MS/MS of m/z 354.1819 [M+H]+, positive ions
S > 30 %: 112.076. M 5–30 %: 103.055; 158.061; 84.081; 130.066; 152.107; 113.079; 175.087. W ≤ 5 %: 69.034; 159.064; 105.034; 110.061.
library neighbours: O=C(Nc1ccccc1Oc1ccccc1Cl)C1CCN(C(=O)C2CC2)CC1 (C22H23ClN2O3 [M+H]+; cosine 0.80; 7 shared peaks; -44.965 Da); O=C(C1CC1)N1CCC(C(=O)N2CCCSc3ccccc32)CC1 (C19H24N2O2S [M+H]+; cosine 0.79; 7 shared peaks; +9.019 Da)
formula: C20H23N3O3
fragments: 158.061 C10H8NO+, 152.107 C9H14NO+, 130.066 C9H8N+, 112.076 C6H10NO+, 84.081 C5H10N+
name: 1-cyclopropanecarbonyl-N-[(2-phenyl-1,3-oxazol-4-yl)methyl]piperidine-4-carboxamide
smiles: O=C(NCc1coc(-c2ccccc2)n1)C1CCN(C(=O)C2CC2)CC1
instrument: Bruker timsTOF Pro 2
collision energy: 40 eV
ccs: 179.0
